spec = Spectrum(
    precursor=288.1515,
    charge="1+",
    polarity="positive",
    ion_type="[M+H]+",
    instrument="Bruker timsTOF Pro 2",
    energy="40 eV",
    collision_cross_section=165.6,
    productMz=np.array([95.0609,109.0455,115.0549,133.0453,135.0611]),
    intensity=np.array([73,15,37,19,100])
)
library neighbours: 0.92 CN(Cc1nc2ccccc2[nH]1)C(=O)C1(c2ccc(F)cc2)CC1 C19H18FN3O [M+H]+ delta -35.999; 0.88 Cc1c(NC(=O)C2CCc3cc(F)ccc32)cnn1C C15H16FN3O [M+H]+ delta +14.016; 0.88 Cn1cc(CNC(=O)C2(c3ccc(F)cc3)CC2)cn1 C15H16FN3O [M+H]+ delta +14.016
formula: C16H18FN3O
fragments: 135.0611 C9H8F+, 133.0453 C9H6F+, 109.0455 C7H6F+, 95.0609 C5H7N2+
smiles: n1(C)ccnc1CN(C)C(=O)C1(c2ccc(F)cc2)CC1
